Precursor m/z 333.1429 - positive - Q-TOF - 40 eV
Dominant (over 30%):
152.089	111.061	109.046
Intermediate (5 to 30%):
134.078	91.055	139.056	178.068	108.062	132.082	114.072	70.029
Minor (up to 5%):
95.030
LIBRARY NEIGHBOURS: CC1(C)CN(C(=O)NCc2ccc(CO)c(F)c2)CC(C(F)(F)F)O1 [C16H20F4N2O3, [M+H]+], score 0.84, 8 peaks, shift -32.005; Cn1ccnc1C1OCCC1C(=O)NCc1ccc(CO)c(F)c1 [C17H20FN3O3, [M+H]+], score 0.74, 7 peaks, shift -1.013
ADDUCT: [M+H]+
FORMULA: C15H19F3N2O3
SMILES: CC1(C(F)F)CN(C(=O)NCc2ccc(CO)c(F)c2)CCO1
